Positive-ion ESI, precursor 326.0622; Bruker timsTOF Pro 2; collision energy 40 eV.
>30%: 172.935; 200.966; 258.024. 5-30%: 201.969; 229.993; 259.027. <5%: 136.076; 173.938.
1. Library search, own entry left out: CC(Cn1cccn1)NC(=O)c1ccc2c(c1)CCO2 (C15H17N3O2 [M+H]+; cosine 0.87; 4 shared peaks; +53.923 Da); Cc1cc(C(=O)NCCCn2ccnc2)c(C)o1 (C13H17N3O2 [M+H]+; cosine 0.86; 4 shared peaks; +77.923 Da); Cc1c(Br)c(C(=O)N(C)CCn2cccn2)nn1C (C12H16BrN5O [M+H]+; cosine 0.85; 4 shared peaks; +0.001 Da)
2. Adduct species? [M+H]+
3. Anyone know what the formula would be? C12H16BrN5O
4. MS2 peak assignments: 258.024 C9H13BrN3O+; 229.993 C7H9BrN3O+; 200.966 C6H6BrN2O+; 172.935 C4H2BrN2O+
5. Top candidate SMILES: O=C(c1nn(CC)cc1Br)N(C)CCn1cccn1
6. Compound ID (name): 4-bromo-1-ethyl-N-methyl-N-[2-(1H-pyrazol-1-yl)ethyl]-1H-pyrazole-3-carboxamide
